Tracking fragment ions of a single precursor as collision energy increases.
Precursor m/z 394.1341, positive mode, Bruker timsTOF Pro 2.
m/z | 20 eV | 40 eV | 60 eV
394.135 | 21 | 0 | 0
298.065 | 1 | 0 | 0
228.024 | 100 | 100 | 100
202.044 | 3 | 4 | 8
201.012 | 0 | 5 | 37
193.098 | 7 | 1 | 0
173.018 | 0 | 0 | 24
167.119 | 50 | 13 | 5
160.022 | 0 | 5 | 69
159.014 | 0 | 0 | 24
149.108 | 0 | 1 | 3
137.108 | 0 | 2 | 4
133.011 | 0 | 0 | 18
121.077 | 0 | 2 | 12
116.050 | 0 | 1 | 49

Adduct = [M+H]+
Fragments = 228.024 C11H6N3OS+; 201.012 C10H5N2OS+; 173.018 C9H5N2S+; 167.119 C9H15N2O+; 160.022 C9H6NS+; 159.014 C9H5NS+; 121.077 C7H9N2+; 116.050 C8H6N+
Formula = C20H19N5O2S
Smiles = CCn1nccc1C1OCCC1C(=O)Nc1nc(-c2ccc(C#N)cc2)cs1
